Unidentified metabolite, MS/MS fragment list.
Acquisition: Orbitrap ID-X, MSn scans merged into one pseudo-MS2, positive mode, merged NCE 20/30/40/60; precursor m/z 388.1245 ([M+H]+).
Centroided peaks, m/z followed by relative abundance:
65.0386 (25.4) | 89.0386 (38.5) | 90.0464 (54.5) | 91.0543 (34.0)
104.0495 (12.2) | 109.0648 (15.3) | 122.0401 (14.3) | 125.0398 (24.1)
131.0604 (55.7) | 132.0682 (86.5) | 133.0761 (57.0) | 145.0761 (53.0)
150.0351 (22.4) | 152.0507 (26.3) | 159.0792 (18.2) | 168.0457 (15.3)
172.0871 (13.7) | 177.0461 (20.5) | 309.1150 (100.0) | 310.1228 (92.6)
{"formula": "C18H18FN5O2S", "smiles": "COc1cc(F)ccc1-c1ncnc(Nc2cccc(CS(C)(=N)=O)c2)n1", "name": "Atuveciclib"}
